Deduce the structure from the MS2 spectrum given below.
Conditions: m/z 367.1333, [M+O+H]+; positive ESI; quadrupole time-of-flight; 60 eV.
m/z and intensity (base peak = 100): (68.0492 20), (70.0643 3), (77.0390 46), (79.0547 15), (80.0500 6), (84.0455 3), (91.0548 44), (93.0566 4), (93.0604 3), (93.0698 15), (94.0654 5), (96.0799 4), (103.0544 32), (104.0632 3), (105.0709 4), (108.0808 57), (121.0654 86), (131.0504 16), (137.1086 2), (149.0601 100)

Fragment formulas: 149.0601 C9H9O2+; 131.0504 C9H7O+; 121.0654 C8H9O+; 108.0808 C7H10N+; 103.0544 C8H7+; 91.0548 C7H7+; 77.0390 C6H5+; 68.0492 C4H6N+. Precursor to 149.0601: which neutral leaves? C8H14N2O3S. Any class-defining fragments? 77.0390 = phenyl. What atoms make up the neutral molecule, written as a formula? C17H22N2O4S. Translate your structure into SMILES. Cc1cc(C(=O)O)cc(S(=O)(=O)N2CCC(N3CC=CC3)C2)c1C.
